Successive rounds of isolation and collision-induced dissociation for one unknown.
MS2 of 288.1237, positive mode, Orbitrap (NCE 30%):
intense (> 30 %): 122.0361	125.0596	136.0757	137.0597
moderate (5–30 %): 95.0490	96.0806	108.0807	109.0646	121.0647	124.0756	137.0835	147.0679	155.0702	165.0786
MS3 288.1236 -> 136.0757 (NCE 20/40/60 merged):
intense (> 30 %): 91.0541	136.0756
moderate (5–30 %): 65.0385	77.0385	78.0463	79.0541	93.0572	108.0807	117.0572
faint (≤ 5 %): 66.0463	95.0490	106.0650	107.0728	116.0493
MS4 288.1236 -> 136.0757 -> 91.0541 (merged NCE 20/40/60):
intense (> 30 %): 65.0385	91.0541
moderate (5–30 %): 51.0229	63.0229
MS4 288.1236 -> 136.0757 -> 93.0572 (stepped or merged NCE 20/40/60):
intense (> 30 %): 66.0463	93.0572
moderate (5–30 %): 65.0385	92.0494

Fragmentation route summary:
C16H18NO4+ -(C8H8O3)-> C8H10NO+ -(CH3NO)-> C7H7+
C16H18NO4+ -(C8H8O3)-> C8H10NO+ -(C2H3O)-> C6H7N+
Which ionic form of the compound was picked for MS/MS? [M+H-H2O]+. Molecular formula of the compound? C16H19NO5. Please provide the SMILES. COc1ccccc1OCC(=O)NCC(C)(O)c1ccco1.
